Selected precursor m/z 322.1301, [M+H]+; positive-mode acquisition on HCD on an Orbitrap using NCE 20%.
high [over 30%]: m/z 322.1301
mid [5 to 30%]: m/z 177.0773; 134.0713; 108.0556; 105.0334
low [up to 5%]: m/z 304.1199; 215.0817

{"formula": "C17H15N5O2", "groups": "amide; benzene ring", "smiles": "O=C(NC1CN(c2cnccn2)C1)c1cc(-c2ccccc2)on1", "name": "5-phenyl-N-[1-(pyrazin-2-yl)azetidin-3-yl]-1,2-oxazole-3-carboxamide"}
